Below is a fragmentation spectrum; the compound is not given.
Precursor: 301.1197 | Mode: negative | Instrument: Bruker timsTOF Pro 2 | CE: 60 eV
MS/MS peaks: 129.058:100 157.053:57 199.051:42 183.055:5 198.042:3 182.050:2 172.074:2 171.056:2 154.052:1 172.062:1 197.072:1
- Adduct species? [M-H]-
- Give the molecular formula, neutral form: C16H18N2O4
- Substructure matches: ester, amide, methoxy, benzene ring
- Suggested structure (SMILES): COC(=O)CCNC(=O)c1c[nH]cc1-c1cccc(OC)c1
